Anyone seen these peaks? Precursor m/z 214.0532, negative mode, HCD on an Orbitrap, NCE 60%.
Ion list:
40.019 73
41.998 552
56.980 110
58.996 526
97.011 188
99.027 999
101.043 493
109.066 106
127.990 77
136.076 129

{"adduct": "[M-H]-", "neutral_mass": "215.0616", "formula": "C9H13NO3S", "fragments": "136.076 C8H10NO-, 109.066 C7H9O-, 101.043 C5H9S-, 99.027 C5H7S-, 97.011 C5H5S-, 58.996 C2H3S-, 56.980 C2HS-, 41.998 CNO-", "smiles": "O=C(O)C1CSC2(CCCC2)C(=O)N1", "name": "(8S)-10-OXO-6-THIA-9-AZASPIRO[4.5]DECANE-8-CARBOXYLIC ACID"}
